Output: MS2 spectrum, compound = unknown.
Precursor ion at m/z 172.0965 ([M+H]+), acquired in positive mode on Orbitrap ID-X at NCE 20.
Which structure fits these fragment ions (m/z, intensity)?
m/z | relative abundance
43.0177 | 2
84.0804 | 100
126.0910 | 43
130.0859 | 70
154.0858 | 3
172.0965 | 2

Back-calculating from [M+H]+, 172.0965 - 1.0073 yields a neutral mass of 171.0892 Da.
Tolerance 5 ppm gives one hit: C8H13NO3, mass error -1.9 ppm, RDBE 3.
Key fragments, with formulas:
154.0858 C8H12NO2+, loss of water (H2O)
130.0859 C6H12NO2+, loss of ketene (C2H2O)
126.0910 C7H12NO+, loss of formic acid (or H2O + CO) (CH2O2)
84.0804 C5H10N+, loss of C3H4O3
Likely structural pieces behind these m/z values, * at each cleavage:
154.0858 *C(=O)C1(NC(C)=O)CCCC1
130.0859 *NC1(C(=O)O)CCCC1
126.0910 *C1(NC(C)=O)CCCC1
84.0804 *NC1(*)CCCC1
The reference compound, CC(=O)NC1(C(=O)O)CCCC1, has the formula C8H13NO3.
